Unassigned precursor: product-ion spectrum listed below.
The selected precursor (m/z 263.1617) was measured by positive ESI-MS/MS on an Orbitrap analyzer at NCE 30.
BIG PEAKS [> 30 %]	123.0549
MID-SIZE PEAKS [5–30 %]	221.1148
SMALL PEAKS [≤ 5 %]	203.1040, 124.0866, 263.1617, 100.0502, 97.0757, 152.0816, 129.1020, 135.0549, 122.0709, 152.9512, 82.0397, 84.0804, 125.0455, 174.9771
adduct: [M+H]+
precursor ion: C12H19N6O+
neutral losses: C3H6 (propene) to 221.1148
formula: C12H18N6O
groups: amide, pyrazole
smiles: Cc1cc(C(=O)NCc2nncn2C(C)C)n(C)n1
